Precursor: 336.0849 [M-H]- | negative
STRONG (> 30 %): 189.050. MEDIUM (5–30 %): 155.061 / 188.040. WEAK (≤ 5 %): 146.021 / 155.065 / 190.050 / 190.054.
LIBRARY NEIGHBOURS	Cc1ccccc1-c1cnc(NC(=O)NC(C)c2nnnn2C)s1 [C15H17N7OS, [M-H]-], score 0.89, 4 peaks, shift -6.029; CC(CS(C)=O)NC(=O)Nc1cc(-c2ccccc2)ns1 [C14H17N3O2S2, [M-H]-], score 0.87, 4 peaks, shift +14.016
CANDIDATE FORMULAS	C9H18F3N3O5S (+0.7 ppm), C15H19N3O2S2 (+0.9 ppm), C20H16FNOS (-4.4 ppm), C14H24ClNO2S2 (-4.5 ppm), C17H17F2NO2S (-7.8 ppm); 83 CHNOPSFCl formulas within 10 ppm
FORMULA	C15H19N3O2S2
PRECURSOR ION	C15H18N3O2S2-
SMILES	Cc1ccccc1-c1cnc(NC(=O)NC(C)CS(C)=O)s1
INSTRUMENT	Bruker timsTOF Pro 2
COLLISION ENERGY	40 eV
CCS	185.2
